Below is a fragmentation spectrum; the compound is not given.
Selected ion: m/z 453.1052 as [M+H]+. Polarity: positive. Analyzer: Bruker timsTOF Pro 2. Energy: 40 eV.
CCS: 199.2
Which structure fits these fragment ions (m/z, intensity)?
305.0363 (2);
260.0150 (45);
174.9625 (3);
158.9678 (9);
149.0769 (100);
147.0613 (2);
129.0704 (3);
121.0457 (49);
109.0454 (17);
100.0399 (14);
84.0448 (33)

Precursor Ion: C21H23ClFN2O4S+
Fragments: 149.0769 C10H10F+, 121.0457 C8H6F+, 109.0454 C7H6F+, 100.0399 C4H6NO2+, 84.0448 C4H6NO+
Formula: C21H22ClFN2O4S
Rdbe: 11
Groups: amide; sulfonamide; benzene ring; morpholine; aryl fluoride; aryl chloride
Smiles: O=C(NC1(c2ccc(F)cc2)CCC1)C1CN(S(=O)(=O)c2ccccc2Cl)CCO1
